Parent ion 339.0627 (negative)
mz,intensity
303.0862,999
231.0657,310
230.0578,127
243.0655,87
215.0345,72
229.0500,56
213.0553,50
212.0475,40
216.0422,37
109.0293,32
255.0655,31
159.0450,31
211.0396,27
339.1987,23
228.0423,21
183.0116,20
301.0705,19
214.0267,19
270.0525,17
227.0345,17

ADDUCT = [M+Cl]-
FORMULA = C16H16O6
RDBE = 9
CLASS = Ethers
NP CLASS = Shikimates and Phenylpropanoids > Isoflavonoids
SMILES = OCC1(O)COc2cc(O)ccc2-c2cc(O)c(O)cc2C1
NAME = (R)-7-(Hydroxymethyl)-7,8-dihydro-6H-dibenzo[b,d]oxocine-3,7,10,11-tetraol
INSTRUMENT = Orbitrap ID-X, MSn scans merged into one pseudo-MS2
COLLISION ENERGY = merged NCE 15/20/40/60
